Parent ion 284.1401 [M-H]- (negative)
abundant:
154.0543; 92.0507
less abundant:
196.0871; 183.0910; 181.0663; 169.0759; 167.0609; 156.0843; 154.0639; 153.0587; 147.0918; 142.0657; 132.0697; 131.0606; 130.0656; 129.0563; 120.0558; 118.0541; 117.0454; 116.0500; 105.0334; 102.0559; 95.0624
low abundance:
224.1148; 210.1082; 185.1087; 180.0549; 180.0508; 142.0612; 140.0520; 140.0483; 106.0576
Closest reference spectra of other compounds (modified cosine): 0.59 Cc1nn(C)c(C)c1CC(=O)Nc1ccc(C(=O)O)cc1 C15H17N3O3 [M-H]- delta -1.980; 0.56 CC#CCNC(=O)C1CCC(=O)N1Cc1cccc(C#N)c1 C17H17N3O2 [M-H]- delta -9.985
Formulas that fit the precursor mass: C16H19N3O2 (-1.2 ppm), C9H16FN9O (+4.2 ppm), C9H24FN5S2 (+5.8 ppm), C14H18F3N3 (+7.3 ppm); 21 CHNOPSFCl formulas within 10 ppm
Give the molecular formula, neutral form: C16H19N3O2
Annotated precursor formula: C16H18N3O2-
Which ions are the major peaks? 154.0543 C10H6N2-; 147.0918 C9H11N2-; 92.0507 C6H6N-
If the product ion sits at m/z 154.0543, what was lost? C6H12NO2
Tentative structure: CCC(C(=O)O)N1CCc2c(cnn2-c2ccccc2)C1
MS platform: Bruker timsTOF Pro 2
Energy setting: 60 eV
Collision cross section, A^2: 175.4
